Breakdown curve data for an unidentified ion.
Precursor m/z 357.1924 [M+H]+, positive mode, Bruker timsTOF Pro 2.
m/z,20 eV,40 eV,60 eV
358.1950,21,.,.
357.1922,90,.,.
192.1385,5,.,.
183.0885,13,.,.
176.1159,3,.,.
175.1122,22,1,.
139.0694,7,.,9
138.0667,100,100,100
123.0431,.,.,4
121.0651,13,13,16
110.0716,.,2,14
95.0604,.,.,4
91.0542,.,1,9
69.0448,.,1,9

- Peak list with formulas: 183.0885 C7H11N4O2+; 175.1122 C12H15O+; 138.0667 C6H8N3O+; 121.0651 C8H9O+; 110.0716 C5H8N3+
- Which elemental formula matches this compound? C19H24N4O3
- Best-matching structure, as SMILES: c1c(CC(NC(=O)C(=O)Nc2cc(C)nn2C)C2CC2)cccc1OC
